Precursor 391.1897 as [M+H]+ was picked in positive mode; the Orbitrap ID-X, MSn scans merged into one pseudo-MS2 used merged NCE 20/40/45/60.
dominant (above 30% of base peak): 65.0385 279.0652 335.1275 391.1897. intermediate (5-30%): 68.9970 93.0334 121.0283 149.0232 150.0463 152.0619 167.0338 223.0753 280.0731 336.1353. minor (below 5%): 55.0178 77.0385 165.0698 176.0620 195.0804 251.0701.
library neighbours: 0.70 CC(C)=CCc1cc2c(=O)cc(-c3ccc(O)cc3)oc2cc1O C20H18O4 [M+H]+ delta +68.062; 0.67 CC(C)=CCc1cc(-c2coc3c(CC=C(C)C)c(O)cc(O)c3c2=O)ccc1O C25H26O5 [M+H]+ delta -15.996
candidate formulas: C25H26O4 (-1.8 ppm), C16H25F3N6S (+2.8 ppm), C13H24ClFN10O (+4.4 ppm); 53 CHNOPSFCl formulas within 5 ppm
formula: C25H26O4
fragments: 335.1275 C21H19O4+, 280.0731 C17H12O4+, 279.0652 C17H11O4+, 93.0334 C6H5O+, 65.0385 C5H5+
diagnostic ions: 77.0385 = phenyl
class: Phenylpropanoids and polyketides / Flavonoids
np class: Shikimates and Phenylpropanoids; Flavonoids; Flavones
groups: phenol; benzene ring; prenyl
name: Licoflavone B
smiles: CC(C)=CCc1cc(-c2cc(=O)c3cc(CC=C(C)C)c(O)cc3o2)ccc1O
main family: Fabaceae
